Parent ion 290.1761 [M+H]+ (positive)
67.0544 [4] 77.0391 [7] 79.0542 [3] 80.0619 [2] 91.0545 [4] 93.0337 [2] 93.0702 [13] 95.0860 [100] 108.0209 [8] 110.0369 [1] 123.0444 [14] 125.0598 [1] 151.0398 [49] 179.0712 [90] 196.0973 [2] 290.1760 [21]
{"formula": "C17H23NO3", "smiles": "CCOc1ccc(C(=O)NC(C2CC2)C2CC2)cc1OC", "instrument": "Bruker timsTOF Pro 2", "collision_energy": "stepped 20/40/60 eV", "ccs": "174.6"}
